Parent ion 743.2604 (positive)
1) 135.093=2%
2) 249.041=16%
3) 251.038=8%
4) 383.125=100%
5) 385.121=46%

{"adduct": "[2M+Na]+", "formula": "C18H21ClN4O2", "smiles": "CC(NC(=O)c1ccccc1Cl)C(=O)NC1CCCc2c1cnn2C", "instrument": "Bruker timsTOF Pro 2", "collision_energy": "stepped 20/40/60 eV", "ccs": "262.8"}
